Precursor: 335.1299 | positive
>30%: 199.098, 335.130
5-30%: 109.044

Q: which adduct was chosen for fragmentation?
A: [M+H]+
Q: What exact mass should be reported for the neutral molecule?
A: 334.1230
Q: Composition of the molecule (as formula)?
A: C19H15FN4O
Q: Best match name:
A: 5-[(2-FLUOROPHENYL)METHYL]-3-[3-(1-METHYL-1H-PYRAZOL-5-YL)PHENYL]-1,2,4-OXADIAZOLE
Q: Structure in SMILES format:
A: Cn1nccc1-c1cccc(-c2noc(Cc3ccccc3F)n2)c1
Q: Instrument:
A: Orbitrap ID-X
Q: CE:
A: NCE 20
